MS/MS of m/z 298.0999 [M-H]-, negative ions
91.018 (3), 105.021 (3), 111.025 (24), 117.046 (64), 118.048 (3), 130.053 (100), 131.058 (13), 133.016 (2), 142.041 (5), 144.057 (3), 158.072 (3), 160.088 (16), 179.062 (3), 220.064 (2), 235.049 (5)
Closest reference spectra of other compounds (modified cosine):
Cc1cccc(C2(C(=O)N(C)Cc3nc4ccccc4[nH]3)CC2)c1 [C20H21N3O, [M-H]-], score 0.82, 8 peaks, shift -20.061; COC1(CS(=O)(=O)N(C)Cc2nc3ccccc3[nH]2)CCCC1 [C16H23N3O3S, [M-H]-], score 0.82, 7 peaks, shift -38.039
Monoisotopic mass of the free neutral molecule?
299.1070
Molecular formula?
C16H14FN3O2
Which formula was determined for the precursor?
C16H13FN3O2-
What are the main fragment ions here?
160.088 C9H10N3-; 142.041 C8H4N3-; 130.053 C8H6N2-; 117.046 C7H5N2-; 91.018 C6H3O-
What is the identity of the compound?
N-[(1H-1,3-benzodiazol-2-yl)methyl]-2-fluoro-4-hydroxy-N-methylbenzamide
Deduced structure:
Fc1cc(O)ccc1C(=O)N(C)Cc1nc2ccccc2[nH]1
Which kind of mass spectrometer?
Bruker timsTOF Pro 2
CE:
60 eV
CCS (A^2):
173.5
